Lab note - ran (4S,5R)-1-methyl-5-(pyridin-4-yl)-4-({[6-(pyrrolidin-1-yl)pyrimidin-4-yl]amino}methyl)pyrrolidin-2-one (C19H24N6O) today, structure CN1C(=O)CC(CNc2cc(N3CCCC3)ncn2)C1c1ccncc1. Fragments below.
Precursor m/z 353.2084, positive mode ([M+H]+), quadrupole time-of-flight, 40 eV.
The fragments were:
         m/z           RA        label
--------------------------------------
      80.050          109       C5H6N+
     110.061          132      C6H8NO+
     122.084          167     C7H10N2+
     130.066          163       C9H8N+
     161.108          117    C10H13N2+
     165.114          569     C8H13N4+
     177.114          999     C9H13N4+
     189.103          412   C11H13N2O+
     191.093          166    C9H11N4O+
     353.209          503   C19H25N6O+
